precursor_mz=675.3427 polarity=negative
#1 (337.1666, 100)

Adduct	[2M-H]-
Formula	C19H22N4O2
Instrument	Bruker timsTOF Pro 2
Collision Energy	40 eV
Ccs	285.0
